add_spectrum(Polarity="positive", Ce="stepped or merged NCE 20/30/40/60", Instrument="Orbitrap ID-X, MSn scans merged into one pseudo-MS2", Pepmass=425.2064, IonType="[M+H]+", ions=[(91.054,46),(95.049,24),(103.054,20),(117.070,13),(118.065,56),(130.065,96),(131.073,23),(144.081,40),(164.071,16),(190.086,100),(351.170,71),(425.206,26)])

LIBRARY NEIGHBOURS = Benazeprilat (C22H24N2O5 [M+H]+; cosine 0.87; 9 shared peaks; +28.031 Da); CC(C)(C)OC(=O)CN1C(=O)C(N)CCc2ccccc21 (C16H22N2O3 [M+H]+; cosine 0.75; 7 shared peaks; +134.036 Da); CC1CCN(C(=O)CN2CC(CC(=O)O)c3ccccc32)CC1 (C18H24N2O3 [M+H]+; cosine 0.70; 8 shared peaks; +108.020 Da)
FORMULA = C24H28N2O5
PRECURSOR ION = C24H29N2O5+
FRAGMENTS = 351.170 C21H23N2O3+, 190.086 C11H12NO2+, 130.065 C9H8N+, 118.065 C8H8N+, 91.054 C7H7+
DIAGNOSTIC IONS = 91.054 = benzyl/tropylium
SMILES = C(=O)(OCC)C(CCc1ccccc1)NC1CCc2ccccc2N(CC(=O)O)C1=O
NAME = benazepril
